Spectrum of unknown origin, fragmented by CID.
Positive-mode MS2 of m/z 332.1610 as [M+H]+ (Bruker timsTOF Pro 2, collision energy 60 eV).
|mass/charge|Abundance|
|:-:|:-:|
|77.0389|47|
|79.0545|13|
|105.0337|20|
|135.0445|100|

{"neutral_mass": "331.1532", "precursor_ion": "C17H22N3O4+", "fragments": "135.0445 C8H7O2+; 105.0337 C7H5O+; 79.0545 C6H7+; 77.0389 C6H5+", "diagnostic_ions": "135.0445 = methylenedioxybenzyl or methoxybenzoyl; 77.0389 = phenyl", "formula": "C17H21N3O4", "rdbe": "9", "groups": "amide; benzene ring", "name": "N-[(1,3-dioxaindan-5-yl)methyl]-4-(3-propyl-1,2,4-oxadiazol-5-yl)butanamide", "smiles": "CCCc1noc(CCCC(=O)NCc2ccc3c(c2)OCO3)n1"}
